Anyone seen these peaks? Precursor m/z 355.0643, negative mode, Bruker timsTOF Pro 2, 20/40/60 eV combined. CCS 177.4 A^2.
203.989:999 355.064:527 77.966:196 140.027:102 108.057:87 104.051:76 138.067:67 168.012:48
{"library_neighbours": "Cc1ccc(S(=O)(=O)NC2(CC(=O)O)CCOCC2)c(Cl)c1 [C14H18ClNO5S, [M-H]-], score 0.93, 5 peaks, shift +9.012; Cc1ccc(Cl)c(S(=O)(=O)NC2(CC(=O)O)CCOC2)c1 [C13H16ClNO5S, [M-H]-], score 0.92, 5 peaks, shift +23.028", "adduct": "[M-H]-", "formula": "C14H17ClN4O3S", "fragments": "203.989 C7H7ClNO2S-; 108.057 C5H6N3-; 77.966 NO2S-", "smiles": "Cc1ccc(S(=O)(=O)NCC2CCOC2c2ncn[nH]2)c(Cl)c1", "name": "2-chloro-4-methyl-N-{[(2S,3S)-2-(1H-1,2,4-triazol-5-yl)oxolan-3-yl]methyl}benzene-1-sulfonamide"}
